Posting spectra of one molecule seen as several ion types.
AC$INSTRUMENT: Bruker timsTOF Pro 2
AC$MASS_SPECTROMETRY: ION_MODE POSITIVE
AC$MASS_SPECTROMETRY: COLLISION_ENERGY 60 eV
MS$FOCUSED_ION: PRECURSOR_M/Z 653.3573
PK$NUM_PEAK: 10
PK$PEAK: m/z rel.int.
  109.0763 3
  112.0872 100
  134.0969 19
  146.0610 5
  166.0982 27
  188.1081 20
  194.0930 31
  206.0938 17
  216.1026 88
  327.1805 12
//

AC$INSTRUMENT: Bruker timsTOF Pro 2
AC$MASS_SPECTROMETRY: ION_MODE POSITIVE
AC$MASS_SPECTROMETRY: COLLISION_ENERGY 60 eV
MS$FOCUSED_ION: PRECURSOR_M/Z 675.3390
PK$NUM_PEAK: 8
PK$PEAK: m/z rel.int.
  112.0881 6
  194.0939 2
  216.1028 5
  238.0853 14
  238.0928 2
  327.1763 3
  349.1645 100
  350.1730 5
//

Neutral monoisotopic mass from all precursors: 326.1750 from 653.3573 as [2M+H]+; 326.1749 from 675.3390 as [2M+Na]+.
Which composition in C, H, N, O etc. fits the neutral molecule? C18H22N4O2
Product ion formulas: from the [2M+Na]+ precursor, 349.1645 C18H22N4NaO2+, 216.1028 C13H14NO2+, 112.0881 C5H10N3+
What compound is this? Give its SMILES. Cc1cccc(N2CC(C(=O)Nc3[nH]nc(C)c3C)CC2=O)c1C
